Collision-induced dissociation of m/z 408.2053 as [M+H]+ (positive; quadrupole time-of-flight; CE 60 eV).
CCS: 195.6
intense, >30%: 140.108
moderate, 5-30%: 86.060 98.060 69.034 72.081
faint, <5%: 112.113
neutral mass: 407.1976
candidate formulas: C21H30ClN3O3 (+1.1 ppm), C11H31ClFN9O2S (-3.4 ppm), C19H34FNO3S2 (+4.0 ppm); 88 CHNOPSFCl formulas within 10 ppm
formula: C21H30ClN3O3
precursor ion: C21H31ClN3O3+
diagnostic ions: 72.081 = valine immonium
smiles: CC(C)C(C(=O)N1CCN(CCOc2ccc(Cl)cc2)CC1)N1CCCC1=O
